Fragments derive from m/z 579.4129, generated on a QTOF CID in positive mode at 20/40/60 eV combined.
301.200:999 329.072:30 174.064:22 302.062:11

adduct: [2M+Na]+
neutral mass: 278.2107
formula: C15H26N4O
smiles: CC1(C)CCCN(C(=O)NCCCn2cccn2)CC1
